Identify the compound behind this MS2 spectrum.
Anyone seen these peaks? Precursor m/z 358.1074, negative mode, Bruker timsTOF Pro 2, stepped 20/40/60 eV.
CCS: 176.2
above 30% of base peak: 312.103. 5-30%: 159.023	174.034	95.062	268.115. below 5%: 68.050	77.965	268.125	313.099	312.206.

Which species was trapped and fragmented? [M+HCOO]-
MolecularFormula: C13H19N3O4S
Notes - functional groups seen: carboxylic acid, sulfonamide, piperidine, pyrazole
Compound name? 6-[(1,4-dimethyl-1H-pyrazol-5-yl)sulfonyl]-6-azaspiro[2.5]octane-1-carboxylic acid
Canonical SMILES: C1C(C(=O)O)C12CCN(S(=O)(=O)c1c(C)cnn1C)CC2
